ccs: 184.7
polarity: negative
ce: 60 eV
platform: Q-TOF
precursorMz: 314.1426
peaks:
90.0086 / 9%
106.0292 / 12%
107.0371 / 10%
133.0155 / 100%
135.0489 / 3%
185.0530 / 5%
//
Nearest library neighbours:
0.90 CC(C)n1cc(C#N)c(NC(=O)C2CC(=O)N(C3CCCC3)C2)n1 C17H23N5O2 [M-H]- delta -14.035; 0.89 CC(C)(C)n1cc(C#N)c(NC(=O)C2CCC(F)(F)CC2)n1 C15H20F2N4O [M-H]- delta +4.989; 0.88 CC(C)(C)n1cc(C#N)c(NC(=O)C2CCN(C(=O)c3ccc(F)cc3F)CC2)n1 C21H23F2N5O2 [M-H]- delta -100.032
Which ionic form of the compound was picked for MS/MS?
[M-H]-
Neutral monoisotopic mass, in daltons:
315.1495
Molecular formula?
C16H18FN5O
Please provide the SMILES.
CC(C)(C)n1cc(C#N)c(NC(=O)NCc2cccc(F)c2)n1
